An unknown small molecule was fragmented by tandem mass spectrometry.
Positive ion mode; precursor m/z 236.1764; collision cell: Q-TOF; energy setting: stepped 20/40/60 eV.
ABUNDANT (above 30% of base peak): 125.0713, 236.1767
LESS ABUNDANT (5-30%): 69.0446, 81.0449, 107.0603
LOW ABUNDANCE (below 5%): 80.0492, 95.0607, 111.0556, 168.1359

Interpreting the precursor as [M+H-NH3]+ gives M = 236.1764 + 16.0193, i.e. 252.1957 Da.
Candidates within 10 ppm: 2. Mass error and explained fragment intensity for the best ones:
C10H25FN4O2 -1.9 ppm, 0%
C13H24N4O +2.6 ppm, 99%
Given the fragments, C13H24N4O is the most plausible formula (+2.6 ppm; RDBE 4).
Which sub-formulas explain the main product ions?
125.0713 C6H9N2O+, loss of C7H13N
107.0603 C6H7N2+, loss of C7H15NO
95.0607 C5H7N2+, loss of C8H15NO
81.0449 C4H5N2+, loss of C9H17NO
69.0446 C3H5N2+, loss of C10H17NO
Which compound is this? 1-(3-aminoazocan-1-yl)-3-(1H-pyrazol-1-yl)propan-2-ol, C13H24N4O, SMILES NC1CCCCCN(CC(O)Cn2cccn2)C1.
